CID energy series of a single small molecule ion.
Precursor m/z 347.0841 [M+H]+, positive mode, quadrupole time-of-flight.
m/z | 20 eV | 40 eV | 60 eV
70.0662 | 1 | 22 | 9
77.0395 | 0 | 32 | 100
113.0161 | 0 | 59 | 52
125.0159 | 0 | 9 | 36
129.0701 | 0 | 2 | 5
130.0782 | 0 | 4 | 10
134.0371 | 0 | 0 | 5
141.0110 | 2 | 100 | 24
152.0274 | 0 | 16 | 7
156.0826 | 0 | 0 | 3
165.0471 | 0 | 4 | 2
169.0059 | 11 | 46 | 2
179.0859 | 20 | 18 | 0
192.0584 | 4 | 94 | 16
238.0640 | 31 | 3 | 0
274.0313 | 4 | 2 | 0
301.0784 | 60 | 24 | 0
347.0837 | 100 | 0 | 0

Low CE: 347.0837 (C14H20ClN2O4S+) most intense. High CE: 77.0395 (C6H5+) most intense.
Fragments: 301.0784 C13H18ClN2O2S+, 238.0640 C12H13ClNO2+, 192.0584 C11H11ClN+, 152.0274 C8H7ClN+, 141.0110 C5H5N2OS+, 125.0159 C7H6Cl+, 113.0161 C4H5N2S+, 77.0395 C6H5+
Formula: C14H19ClN2O4S
Smiles: CCNS(=O)(=O)C1CCN(C(C(=O)O)c2cccc(Cl)c2)C1
Name: 2-(3-chlorophenyl)-2-[3-(ethylsulfamoyl)pyrrolidin-1-yl]acetic acid
